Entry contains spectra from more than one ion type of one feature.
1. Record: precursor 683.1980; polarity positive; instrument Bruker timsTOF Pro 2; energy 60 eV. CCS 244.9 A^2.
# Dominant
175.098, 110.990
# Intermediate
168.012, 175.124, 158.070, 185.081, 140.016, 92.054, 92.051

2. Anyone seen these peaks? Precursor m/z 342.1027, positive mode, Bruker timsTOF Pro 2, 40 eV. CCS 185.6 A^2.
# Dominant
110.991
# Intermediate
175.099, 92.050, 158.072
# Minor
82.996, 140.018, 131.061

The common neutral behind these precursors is 341.0954 from 683.1980 as [2M+H]+; 341.0954 from 342.1027 as [M+H]+.
{"formula": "C16H15N5O2S", "fragments": "from the [2M+H]+ precursor, 175.098 C9H11N4+; 140.016 C6H6NOS+; 110.990 C5H3OS+; 92.051 C6H6N+", "smiles": "O=C(CNC(=O)c1ccsc1)Nc1cnn(Cc2ccccn2)c1", "name": "N-{1-[(pyridin-2-yl)methyl]-1H-pyrazol-4-yl}-2-[(thiophen-3-yl)formamido]acetamide"}
